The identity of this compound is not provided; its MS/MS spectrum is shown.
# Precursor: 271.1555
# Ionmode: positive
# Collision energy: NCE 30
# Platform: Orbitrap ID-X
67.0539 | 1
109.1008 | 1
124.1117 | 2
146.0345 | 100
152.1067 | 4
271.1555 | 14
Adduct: [M+H]+
Formula: C15H18N4O
Smiles: O=C(c1cnn2ncccc12)N1CCC2(CCC2)CC1
